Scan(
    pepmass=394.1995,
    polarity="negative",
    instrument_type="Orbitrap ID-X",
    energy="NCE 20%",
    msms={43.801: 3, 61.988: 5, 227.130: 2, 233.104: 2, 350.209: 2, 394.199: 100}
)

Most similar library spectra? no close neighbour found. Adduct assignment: [M-H]-. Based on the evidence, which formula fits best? C20H25N7O2. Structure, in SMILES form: Cc1cc(N2CCCC(NC(=O)c3cnc4c(cnn4C(C)C)c3)C2=O)n(C)n1.
